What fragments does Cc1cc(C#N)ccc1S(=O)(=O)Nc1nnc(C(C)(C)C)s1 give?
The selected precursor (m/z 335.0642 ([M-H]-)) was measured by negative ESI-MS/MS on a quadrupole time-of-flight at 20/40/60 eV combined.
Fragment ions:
103.968 4
116.051 13 C8H6N-
132.046 13
156.057 21
162.003 4 C8H4NOS-
180.013 6 C8H6NO2S-
220.019 81
271.103 4
335.065 100 C14H15N4O2S2-
